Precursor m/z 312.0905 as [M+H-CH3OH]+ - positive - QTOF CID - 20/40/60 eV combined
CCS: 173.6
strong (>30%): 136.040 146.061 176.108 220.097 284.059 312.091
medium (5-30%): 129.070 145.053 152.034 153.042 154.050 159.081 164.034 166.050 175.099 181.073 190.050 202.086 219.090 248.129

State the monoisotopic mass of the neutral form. 343.1090
Exercise: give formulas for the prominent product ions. 284.059 C12H14NO5S+; 181.073 C9H11NO3+; 153.042 C7H7NO3+; 146.061 C9H8NO+; 136.040 C7H6NO2+
Detected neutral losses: C2H4 (ethylene) to 284.059
Give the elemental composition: C15H21NO6S
Q: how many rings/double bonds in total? 6
Q: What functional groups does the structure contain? ester; phenol; methoxy; aniline nitrogen; sulfonamide; benzene ring
Assigned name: ethyl 3-hydroxy-4-[(1-methoxycyclobutyl)methanesulfonamido]benzoate
SMILES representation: CCOC(=O)c1ccc(NS(=O)(=O)CC2(OC)CCC2)c(O)c1
